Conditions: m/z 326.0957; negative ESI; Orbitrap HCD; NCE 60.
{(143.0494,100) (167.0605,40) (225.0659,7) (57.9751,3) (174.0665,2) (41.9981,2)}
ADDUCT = [M-H]-
FORMULA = C17H17N3O2S
PRECURSOR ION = C17H16N3O2S-
FRAGMENTS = 143.0494 C10H7O-
RDBE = 11
SMILES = CC(C)c1nnc(NC(=O)COc2ccc3ccccc3c2)s1
